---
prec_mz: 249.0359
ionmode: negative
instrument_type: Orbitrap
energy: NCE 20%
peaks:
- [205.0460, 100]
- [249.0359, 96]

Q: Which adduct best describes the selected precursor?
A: [M-H]-
Q: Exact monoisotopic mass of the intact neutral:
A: 250.0442
Q: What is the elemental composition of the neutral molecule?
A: C13H8F2O3
Q: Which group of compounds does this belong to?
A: Biphenyls and derivatives
Q: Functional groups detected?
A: carboxylic acid, phenol, benzene ring, aryl fluoride
Q: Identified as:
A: diflunisal
Q: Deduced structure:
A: O=C(O)c1cc(-c2ccc(F)cc2F)ccc1O
